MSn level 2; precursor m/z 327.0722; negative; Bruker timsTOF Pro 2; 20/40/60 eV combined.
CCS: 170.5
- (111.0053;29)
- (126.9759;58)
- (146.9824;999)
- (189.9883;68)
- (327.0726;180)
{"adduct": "[M-H]-", "formula": "C15H15ClF2N2O2", "fragments": "189.9883 C7H3ClF2NO-, 146.9824 C6H2ClF2-, 126.9759 C6HClF-", "rdbe": "8", "smiles": "Fc1c(C(=O)NC(C)(C)c2c(C)noc2C)ccc(Cl)c1F"}
